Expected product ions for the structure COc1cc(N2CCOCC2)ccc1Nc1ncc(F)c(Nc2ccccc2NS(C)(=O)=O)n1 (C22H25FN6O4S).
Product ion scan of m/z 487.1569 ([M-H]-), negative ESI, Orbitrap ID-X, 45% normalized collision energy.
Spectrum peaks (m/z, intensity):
63.9620 ... 29 O2S-
78.9855 ... 100 CH3O2S-
196.0622 ... 8
201.0576 ... 3
356.1375 ... 2
373.1405 ... 15 C20H17N6O2-
374.1483 ... 21
394.1543 ... 5
409.1781 ... 12 C21H22FN6O2-
